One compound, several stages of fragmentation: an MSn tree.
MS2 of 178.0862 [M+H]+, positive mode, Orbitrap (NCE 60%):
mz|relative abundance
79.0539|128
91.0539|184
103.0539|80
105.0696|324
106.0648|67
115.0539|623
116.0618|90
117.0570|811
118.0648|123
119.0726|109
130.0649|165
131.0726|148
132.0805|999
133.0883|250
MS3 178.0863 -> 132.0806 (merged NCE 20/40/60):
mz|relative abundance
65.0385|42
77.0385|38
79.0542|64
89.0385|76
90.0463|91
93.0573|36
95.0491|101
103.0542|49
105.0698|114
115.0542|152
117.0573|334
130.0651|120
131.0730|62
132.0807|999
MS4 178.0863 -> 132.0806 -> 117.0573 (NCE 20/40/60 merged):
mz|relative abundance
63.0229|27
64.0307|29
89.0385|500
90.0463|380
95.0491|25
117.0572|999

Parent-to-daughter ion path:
C10H12NO2+ -(CH2O2)-> C9H10N+ -(CH3)-> C8H7N+
Neutral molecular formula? C10H11NO2
SMILES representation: c1cc(CC(=O)O)cc2c1CCN2
